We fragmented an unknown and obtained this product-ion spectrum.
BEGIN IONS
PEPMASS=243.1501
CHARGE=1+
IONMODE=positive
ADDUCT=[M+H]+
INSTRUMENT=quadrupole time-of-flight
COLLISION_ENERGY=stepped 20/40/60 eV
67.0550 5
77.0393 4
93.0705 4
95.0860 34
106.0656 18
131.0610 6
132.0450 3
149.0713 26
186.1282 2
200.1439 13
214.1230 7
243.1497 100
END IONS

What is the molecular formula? C15H18N2O
SMILES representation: c1cc(NC2CC3CCC2C3)cc2c1CNC2=O
